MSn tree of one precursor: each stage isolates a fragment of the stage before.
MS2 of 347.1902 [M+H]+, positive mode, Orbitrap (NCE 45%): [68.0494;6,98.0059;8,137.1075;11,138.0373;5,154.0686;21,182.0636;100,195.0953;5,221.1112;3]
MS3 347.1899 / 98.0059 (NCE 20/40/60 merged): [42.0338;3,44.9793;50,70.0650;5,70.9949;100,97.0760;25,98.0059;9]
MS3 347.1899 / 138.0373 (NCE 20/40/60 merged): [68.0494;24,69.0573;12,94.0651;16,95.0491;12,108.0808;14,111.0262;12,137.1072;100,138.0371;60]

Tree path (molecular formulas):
C18H27N4OS+, minus C14H23N3O gives C4H4NS+
C18H27N4OS+, minus C11H19N3O gives C7H8NS+
1. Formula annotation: C18H26N4OS
2. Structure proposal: Cc1nc(C(C)(C)C)sc1C(=O)N(C)Cc1cnc(C(C)C)nc1
